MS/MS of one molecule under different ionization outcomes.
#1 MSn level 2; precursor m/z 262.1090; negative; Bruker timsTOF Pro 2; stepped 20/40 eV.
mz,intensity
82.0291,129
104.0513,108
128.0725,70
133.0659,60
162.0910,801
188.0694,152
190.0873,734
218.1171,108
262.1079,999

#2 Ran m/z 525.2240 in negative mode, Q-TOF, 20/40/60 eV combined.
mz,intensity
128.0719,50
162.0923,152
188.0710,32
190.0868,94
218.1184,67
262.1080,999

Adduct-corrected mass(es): 263.1163 from 262.1090 as [M-H]-, 263.1156 from 525.2240 as [2M-H]-.
Formula: C14H17NO4
Fragments: from the [2M-H]- precursor, 262.1080 C14H16NO4-; 218.1184 C13H16NO2-; 190.0868 C11H12NO2-; 162.0923 C10H12NO-; 128.0719 C6H10NO2-
Smiles: CCOC1CC1C(=O)NCc1cccc(C(=O)O)c1
